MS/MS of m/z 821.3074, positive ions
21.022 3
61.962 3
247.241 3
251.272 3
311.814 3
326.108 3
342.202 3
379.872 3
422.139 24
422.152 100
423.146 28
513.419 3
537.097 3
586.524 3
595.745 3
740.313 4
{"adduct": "[2M+Na]+", "formula": "C19H22ClN7O", "smiles": "C1CCN(C(=O)c2nc(-n3nc(C)cc3C)ccc2Cl)CC1c1n[nH]c(C)n1", "instrument": "Bruker timsTOF Pro 2", "collision_energy": "20 eV", "ccs": "260.6"}
